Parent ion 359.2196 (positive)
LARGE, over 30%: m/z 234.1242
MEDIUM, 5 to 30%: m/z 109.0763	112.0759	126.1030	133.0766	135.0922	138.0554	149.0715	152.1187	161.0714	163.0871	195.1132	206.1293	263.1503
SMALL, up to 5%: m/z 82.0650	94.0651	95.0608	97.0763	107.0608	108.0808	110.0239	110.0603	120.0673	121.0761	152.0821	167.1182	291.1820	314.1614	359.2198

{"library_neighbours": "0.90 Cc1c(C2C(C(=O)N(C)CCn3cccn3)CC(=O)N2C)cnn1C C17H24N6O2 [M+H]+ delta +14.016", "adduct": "[M+H]+", "formula": "C18H26N6O2", "precursor_ion": "C18H27N6O2+", "fragments": "234.1242 C12H16N3O2+, 206.1293 C11H16N3O+, 135.0922 C8H11N2+", "smiles": "CCN1C(=O)CC(C(=O)N(C)CCn2cccn2)C1c1cnn(C)c1C", "instrument": "Bruker timsTOF Pro 2", "collision_energy": "stepped 20/40/60 eV", "ccs": "183.6"}
